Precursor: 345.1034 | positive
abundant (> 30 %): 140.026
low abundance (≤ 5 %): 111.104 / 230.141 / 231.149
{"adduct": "[M+H]+", "formula": "C15H21ClN2O3S", "fragments": "140.026 C7H7ClN+", "smiles": "CC1CCN(C(=O)CN(c2ccccc2Cl)S(C)(=O)=O)CC1", "instrument": "Orbitrap ID-X", "collision_energy": "60% (normalized)"}
